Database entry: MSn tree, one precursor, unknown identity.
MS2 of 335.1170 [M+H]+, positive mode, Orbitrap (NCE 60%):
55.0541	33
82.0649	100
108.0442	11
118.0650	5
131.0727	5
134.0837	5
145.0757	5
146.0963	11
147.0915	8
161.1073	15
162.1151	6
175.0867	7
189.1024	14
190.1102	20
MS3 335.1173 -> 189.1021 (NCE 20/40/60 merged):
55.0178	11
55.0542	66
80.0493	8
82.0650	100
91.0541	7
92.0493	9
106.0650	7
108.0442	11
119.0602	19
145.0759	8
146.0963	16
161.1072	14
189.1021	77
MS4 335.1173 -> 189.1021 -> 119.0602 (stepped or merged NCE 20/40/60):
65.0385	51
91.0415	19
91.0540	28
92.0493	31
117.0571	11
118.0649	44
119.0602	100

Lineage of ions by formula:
C15H19N4O3S+ -(C4H6N2O2S)-> C11H13N2O+ -(C4H6O)-> C7H7N2+
Question: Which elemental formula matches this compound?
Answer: C15H18N4O3S
Question: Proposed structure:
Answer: Cn1cc(S(=O)(=O)Nc2ccc(N3CCCCC3=O)cc2)cn1
